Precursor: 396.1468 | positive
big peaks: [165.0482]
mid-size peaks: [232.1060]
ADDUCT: [M+H]+
CANDIDATE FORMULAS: C14H26ClN5O4S (+0.3 ppm), C13H23F5N3O3P (-0.5 ppm), C18H20F3N5S (+0.9 ppm); 63 CHNOPSFCl formulas within 5 ppm
FORMULA: C18H20F3N5S
PRECURSOR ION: C18H21F3N5S+
FRAGMENTS: 232.1060 C10H13F3N3+, 165.0482 C8H9N2S+
CLASS: Diazinanes / Piperazines
SMILES: Cc1cc(C)nc(NC(=S)N2CCN(c3ccc(C(F)(F)F)cn3)CC2)c1
INSTRUMENT: Orbitrap ID-X
COLLISION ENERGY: NCE 15%
